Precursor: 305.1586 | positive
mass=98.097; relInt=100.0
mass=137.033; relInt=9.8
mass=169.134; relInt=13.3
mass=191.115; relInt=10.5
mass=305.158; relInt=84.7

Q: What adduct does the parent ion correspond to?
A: [M+Na]+
Q: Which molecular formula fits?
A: C13H22N4O3
Q: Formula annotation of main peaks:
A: 191.115 C9H16N2NaO+; 169.134 C9H17N2O+; 98.097 C6H12N+
Q: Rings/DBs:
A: 5
Q: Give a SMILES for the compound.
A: CCNC(=O)N1CCCCCC1c1noc(COC)n1
Q: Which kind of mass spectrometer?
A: Bruker timsTOF Pro 2
Q: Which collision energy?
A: 20 eV
Q: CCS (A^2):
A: 170.9
